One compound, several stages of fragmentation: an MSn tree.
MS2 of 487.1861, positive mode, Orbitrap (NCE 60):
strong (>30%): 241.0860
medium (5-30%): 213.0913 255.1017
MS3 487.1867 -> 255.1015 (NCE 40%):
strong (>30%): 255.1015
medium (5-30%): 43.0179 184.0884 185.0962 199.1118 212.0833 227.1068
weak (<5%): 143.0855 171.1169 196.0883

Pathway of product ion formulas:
C28H27N2O6+ -(C12H12N2O3)-> C16H15O3+
1. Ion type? [M+H]+
2. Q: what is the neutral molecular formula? C28H26N2O6
3. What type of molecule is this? Coumarins and derivatives
4. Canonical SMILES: O=C(CCc1c(C)c2cc3c(C)c(C)oc3cc2oc1=O)NC(Cc1c[nH]c2ccccc12)C(=O)O
5. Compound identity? EiM07-28450
